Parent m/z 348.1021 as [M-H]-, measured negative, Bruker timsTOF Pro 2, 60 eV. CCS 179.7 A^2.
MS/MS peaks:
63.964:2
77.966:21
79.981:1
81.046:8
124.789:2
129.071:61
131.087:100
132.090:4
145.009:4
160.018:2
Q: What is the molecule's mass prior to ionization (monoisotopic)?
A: 349.1096
Q: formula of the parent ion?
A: C16H18N3O4S-
Q: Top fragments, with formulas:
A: 145.009 C4H5N2O2S-, 131.087 C10H11-, 129.071 C10H9-, 81.046 C4H5N2-, 77.966 NO2S-
Q: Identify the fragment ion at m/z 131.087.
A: C10H11-
Q: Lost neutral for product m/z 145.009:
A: C12H13NO2
Q: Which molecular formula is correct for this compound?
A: C16H19N3O4S
Q: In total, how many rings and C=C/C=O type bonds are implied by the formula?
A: 9
Q: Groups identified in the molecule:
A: carboxylic acid, sulfonamide, benzene ring, pyrrolidine, pyrazole
Q: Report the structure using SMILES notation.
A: Cn1cc(S(=O)(=O)N2CC(C(=O)O)C(c3cccc(C)c3)C2)cn1
